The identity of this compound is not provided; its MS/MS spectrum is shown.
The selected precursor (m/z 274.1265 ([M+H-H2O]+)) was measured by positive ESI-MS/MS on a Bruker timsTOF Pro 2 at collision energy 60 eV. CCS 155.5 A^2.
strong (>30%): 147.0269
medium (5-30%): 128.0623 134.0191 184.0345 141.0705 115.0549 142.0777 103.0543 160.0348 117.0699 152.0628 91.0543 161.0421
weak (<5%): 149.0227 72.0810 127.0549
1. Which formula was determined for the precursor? C16H20NOS+
2. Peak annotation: 184.0345 C12H8S+; 161.0421 C10H9S+; 160.0348 C10H8S+; 147.0269 C9H7S+; 134.0191 C8H6S+; 72.0810 C4H10N+
3. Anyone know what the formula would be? C16H21NO2S
4. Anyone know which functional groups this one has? amide, alcohol, benzene ring, thiophene
5. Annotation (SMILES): CC(C)(O)CNC(=O)CCCc1csc2ccccc12
